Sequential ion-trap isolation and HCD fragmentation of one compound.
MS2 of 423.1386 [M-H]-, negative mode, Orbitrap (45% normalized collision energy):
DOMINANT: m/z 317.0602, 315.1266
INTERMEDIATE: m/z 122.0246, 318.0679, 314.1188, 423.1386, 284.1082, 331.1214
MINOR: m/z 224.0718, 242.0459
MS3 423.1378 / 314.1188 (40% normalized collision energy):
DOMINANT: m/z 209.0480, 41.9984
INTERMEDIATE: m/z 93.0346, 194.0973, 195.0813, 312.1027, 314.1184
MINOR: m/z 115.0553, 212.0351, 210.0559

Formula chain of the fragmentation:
C23H23N2O4S-, minus C2H7NO2S gives C21H16NO2-
Q: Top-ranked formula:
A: C23H24N2O4S
Q: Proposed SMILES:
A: CN(C)S(=O)(=O)c1ccc(NC(=O)c2ccc(OCCc3ccccc3)cc2)cc1
